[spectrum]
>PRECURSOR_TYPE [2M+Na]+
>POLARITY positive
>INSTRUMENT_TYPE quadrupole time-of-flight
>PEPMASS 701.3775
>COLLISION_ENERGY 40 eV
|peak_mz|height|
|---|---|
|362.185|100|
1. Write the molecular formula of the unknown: C20H25N3O2
2. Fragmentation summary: 362.185 C20H25N3NaO2+
